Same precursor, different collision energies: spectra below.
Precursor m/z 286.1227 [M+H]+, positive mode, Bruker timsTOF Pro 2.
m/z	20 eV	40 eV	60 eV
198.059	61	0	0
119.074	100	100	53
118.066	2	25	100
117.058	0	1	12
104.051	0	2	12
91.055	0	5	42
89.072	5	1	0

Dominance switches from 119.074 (C8H9N+) to 118.066 (C8H8N+) across the collision energy range.
Annotate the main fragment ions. 198.059 C9H12NO2S+, 119.074 C8H9N+, 118.066 C8H8N+, 117.058 C8H7N+, 91.055 C7H7+
What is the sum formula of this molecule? C12H19N3O3S
Canonical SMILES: CCNC(=O)NC(C)c1ccccc1NS(C)(=O)=O
